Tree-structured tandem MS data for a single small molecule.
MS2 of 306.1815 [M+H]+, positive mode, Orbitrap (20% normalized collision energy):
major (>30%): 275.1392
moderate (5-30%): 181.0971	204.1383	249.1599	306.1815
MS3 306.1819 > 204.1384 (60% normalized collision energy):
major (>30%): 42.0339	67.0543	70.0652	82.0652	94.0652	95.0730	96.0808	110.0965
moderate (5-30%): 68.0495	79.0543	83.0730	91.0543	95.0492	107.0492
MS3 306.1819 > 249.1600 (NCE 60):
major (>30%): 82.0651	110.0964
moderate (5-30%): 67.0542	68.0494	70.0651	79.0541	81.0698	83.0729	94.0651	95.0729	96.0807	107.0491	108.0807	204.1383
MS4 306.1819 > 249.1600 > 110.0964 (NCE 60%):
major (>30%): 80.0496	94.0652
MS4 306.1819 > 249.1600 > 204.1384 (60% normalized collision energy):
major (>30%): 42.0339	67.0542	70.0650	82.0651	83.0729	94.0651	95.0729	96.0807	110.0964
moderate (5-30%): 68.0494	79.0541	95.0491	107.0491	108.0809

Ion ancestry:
C16H24N3O3+ -(C3H6N2O2)-> C13H18NO+
C16H24N3O3+ -(C2H3NO)-> C14H21N2O2+ -(C7H9NO2)-> C7H12N+
C16H24N3O3+ -(C2H3NO)-> C14H21N2O2+ -(CH3NO)-> C13H18NO+
{"formula": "C16H23N3O3", "smiles": "CNC(=O)NC(=O)CN1CCC(COc2ccccc2)CC1"}
